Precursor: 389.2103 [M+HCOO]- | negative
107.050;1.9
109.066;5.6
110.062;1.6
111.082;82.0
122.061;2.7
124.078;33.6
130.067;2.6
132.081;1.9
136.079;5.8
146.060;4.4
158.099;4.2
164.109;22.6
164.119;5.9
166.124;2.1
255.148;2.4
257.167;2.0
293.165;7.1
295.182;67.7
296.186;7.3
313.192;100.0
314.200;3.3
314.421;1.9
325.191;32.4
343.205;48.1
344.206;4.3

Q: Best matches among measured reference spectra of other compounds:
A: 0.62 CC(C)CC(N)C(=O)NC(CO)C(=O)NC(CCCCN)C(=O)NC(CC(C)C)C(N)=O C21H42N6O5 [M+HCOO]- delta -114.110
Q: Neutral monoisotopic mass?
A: 344.2100
Q: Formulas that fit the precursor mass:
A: C10H29FN8O2S (+0.8 ppm), C20H28F4 (-1.8 ppm), C20H28N2O3 (+6.1 ppm); 28 CHNOPSFCl formulas within 10 ppm
Q: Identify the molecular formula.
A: C20H28N2O3
Q: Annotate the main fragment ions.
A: 313.192 C19H25N2O2-, 295.182 C19H23N2O-, 111.082 C7H11O-
Q: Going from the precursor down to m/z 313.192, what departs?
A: C2H4O3
Q: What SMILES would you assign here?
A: C=C(C)C1OCCC1C(=O)NCC1CC(O)CN1Cc1ccccc1
Q: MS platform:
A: Bruker timsTOF Pro 2
Q: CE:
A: 40 eV
Q: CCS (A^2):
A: 193.8
